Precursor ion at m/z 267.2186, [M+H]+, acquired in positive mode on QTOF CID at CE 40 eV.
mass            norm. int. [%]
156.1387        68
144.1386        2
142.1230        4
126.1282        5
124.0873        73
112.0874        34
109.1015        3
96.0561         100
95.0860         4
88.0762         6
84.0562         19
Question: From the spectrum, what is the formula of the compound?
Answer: C14H26N4O
Question: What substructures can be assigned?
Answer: alcohol; tertiary amine; piperidine
Question: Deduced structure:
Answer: CCn1nnc(C)c1CN1CC(C)(C)CCC1CO
Question: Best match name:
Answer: {1-[(1-ethyl-4-methyl-1H-1,2,3-triazol-5-yl)methyl]-5,5-dimethylpiperidin-2-yl}methanol
